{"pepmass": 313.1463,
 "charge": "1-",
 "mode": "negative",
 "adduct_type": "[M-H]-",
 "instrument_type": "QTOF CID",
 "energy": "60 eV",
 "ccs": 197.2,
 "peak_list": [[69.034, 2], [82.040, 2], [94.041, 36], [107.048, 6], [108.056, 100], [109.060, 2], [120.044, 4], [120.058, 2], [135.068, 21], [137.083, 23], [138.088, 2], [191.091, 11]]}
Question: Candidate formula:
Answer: C17H19FN4O
Question: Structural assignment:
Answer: c1nnc(C2CCN(C(=O)C3CCC3c3ccc(F)cc3)C2)[nH]1
